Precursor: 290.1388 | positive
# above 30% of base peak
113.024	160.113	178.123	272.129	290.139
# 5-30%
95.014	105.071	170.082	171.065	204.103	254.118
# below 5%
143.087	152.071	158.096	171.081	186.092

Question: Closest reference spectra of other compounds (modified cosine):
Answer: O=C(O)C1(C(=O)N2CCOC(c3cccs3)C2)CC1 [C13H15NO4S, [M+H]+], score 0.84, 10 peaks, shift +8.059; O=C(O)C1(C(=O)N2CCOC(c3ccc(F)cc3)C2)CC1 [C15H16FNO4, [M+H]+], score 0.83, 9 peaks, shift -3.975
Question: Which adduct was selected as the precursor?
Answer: [M+H]+
Question: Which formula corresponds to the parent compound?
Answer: C16H19NO4
Question: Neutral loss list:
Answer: H2O (water) to 272.129
Question: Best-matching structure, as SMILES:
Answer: CC1CN(C(=O)C2(C(=O)O)CC2)CC(c2ccccc2)O1
Question: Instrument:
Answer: Bruker timsTOF Pro 2
Question: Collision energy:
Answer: 20 eV
Question: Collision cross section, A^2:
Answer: 168.1
